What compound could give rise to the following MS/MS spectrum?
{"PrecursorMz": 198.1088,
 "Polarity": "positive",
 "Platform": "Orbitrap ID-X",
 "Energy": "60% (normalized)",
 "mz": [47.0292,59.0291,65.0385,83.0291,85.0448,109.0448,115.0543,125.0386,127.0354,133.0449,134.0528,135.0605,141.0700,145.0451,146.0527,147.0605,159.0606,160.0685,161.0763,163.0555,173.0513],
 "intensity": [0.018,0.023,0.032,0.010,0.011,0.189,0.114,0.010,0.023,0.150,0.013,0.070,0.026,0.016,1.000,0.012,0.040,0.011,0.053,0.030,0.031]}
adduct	[M+H]+
formula	C11H13F2N
name	Mofegiline
smiles	NCC(=CF)CCc1ccc(F)cc1
